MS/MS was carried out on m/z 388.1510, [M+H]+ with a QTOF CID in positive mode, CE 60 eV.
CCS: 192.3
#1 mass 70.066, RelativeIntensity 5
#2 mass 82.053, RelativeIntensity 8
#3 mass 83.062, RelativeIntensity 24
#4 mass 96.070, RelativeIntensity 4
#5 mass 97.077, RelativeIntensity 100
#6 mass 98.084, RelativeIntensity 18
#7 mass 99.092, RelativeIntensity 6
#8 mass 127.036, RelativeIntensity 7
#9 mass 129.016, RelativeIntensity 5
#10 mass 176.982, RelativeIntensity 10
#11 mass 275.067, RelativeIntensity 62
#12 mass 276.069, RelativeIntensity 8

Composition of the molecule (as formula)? C17H23F2N3O3S. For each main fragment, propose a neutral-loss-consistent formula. 275.067 C11H13F2N2O2S+, 97.077 C5H9N2+, 83.062 C4H7N2+. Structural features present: amide; tertiary amine; sulfonamide; benzene ring; piperidine; piperazine; aryl fluoride. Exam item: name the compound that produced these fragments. 2-[4-(2,4-difluorobenzenesulfonyl)piperazin-1-yl]-1-(piperidin-1-yl)ethan-1-one. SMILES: O=C(CN1CCN(S(=O)(=O)c2ccc(F)cc2F)CC1)N1CCCCC1.
